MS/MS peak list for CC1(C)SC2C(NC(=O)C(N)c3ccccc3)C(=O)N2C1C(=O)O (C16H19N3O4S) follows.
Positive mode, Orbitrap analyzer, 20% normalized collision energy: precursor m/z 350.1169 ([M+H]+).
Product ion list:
**tall (> 30 %)** 106.0649
**medium (5–30 %)** 192.0479, 174.0551, 160.0426
**short (≤ 5 %)** 211.0719, 164.0529, 114.0007, 70.0649
